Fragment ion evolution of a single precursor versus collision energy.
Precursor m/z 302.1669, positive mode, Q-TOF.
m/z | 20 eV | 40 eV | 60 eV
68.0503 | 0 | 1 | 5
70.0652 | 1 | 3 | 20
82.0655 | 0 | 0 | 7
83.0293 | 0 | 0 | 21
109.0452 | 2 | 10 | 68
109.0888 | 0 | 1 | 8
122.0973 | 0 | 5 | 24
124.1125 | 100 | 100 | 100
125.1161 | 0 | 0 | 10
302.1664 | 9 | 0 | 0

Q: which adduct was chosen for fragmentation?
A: [M+H]+
Q: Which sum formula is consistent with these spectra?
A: C17H20FN3O
Q: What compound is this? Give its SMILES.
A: C=C(C)CN1CCCC1c1nc(Cc2ccc(F)cc2)no1
Q: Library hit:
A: 3-[(4-fluorophenyl)methyl]-5-[1-(2-methylprop-2-en-1-yl)pyrrolidin-2-yl]-1,2,4-oxadiazole
